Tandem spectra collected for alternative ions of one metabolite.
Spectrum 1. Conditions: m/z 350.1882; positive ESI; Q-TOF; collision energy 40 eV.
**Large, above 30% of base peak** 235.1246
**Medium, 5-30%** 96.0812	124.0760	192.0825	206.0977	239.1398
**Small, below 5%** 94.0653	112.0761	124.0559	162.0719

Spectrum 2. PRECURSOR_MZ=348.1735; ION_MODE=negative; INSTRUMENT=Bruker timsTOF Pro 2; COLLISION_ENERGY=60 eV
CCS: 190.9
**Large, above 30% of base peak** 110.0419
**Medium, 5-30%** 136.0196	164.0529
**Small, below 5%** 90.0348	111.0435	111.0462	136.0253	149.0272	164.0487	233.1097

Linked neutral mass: 349.1809 from 350.1882 as [M+H]+; 349.1808 from 348.1735 as [M-H]-
FORMULA: C18H24FN3O3
FRAGMENTS: from the [M+H]+ precursor, 239.1398 C12H19N2O3+; 235.1246 C13H16FN2O+; 192.0825 C11H11FNO+; 124.0760 C7H10NO+; 96.0812 C6H10N+
SMILES: c1(NC(=O)C2CCN(CC(=O)N3CCOCC3)CC2)ccc(F)cc1
NAME: N-(4-fluorophenyl)-1-[2-(morpholin-4-yl)-2-oxoethyl]piperidine-4-carboxamide
